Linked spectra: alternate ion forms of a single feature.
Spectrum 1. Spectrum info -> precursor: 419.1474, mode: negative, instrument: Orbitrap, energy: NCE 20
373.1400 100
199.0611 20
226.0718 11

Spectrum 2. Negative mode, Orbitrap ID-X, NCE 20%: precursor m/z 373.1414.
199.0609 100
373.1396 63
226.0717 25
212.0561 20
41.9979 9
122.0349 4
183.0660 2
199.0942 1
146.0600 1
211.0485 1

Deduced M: 374.1492 from 419.1474 as [M+HCOO]-; 374.1487 from 373.1414 as [M-H]-.
Formula	C20H18N6O2
Fragments	from the [M+HCOO]- precursor, 373.1400 C20H17N6O2-
Class	Anilides
Smiles	Cc1ccc(C)c(NC(=O)Cn2cnc(-c3noc(-c4ccncc4)n3)c2)c1
